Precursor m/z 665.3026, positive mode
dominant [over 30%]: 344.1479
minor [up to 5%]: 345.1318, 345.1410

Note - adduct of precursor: [2M+Na]+. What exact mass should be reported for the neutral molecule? 321.1576. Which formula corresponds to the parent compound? C17H23NO5. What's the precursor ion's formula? C34H46N2NaO10+. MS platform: Bruker timsTOF Pro 2. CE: 40 eV. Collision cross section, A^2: 270.7.
